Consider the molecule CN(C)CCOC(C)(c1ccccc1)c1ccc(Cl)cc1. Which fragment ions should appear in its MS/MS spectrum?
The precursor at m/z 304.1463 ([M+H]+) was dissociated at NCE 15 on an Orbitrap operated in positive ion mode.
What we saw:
{"mz_array": [215.0626, 90.0910, 72.0805],
 "intensity_array": [100, 31, 2],
 "ion": ["C14H12Cl+", "C4H12NO+", "C4H10N+"]}
